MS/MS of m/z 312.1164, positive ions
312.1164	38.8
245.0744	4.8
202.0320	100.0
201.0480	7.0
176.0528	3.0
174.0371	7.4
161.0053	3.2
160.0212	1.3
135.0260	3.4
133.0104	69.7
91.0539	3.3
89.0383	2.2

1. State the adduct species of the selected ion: [M+H]+
2. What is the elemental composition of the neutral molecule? C17H17N3OS
3. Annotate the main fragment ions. 245.0744 C13H13N2OS+, 202.0320 C11H8NOS+, 201.0480 C11H9N2S+, 174.0371 C10H8NS+
4. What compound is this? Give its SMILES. Cc1nc(-c2ccccc2)c(C(=O)NCCn2cccc2)s1
5. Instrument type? Orbitrap ID-X
6. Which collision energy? stepped or merged NCE 20/30/60
